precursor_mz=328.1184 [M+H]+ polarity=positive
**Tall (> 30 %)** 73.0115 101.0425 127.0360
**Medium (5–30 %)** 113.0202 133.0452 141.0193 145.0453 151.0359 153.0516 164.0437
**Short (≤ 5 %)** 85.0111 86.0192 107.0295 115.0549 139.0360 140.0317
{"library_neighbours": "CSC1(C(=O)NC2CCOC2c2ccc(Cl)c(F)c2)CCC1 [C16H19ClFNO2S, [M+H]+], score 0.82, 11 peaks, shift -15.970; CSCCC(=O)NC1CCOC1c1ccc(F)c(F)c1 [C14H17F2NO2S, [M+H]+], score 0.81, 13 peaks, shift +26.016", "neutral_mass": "327.1105", "candidate_formulas": "C16H19F2NO2S (+2.0 ppm), C13H18ClF4N3 (-4.3 ppm), C9H22N5O4PS (-5.8 ppm), C8H16ClF2N9O (-7.1 ppm), C10H20Cl2FN7 (-9.2 ppm); 54 CHNOPSFCl formulas within 10 ppm", "formula": "C16H19F2NO2S", "fragments": "164.0437 C10H6F2+; 133.0452 C9H6F+; 127.0360 C7H5F2+; 101.0425 C5H9S+; 73.0115 C3H5S+", "rdbe": "7", "smiles": "CSC1(C(=O)NC2CCOC2c2ccc(F)c(F)c2)CCC1", "instrument": "Bruker timsTOF Pro 2", "collision_energy": "60 eV", "ccs": "173.6"}
